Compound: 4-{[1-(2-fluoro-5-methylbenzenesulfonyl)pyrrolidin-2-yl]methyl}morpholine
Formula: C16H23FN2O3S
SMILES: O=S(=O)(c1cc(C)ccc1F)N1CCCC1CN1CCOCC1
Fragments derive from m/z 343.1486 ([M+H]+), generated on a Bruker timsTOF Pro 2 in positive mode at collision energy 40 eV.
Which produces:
Big peaks, over 30% at m/z 109.046 [C7H6F+], 173.007 [C7H6FO2S+], 256.081 [C12H15FNO2S+].
Mid-size peaks, 5 to 30% at m/z 100.076 [C5H10NO+], 137.052, 202.035 [C8H9FNO2S+], 343.150 [C16H24FN2O3S+].
Small peaks, up to 5% at m/z 125.040.
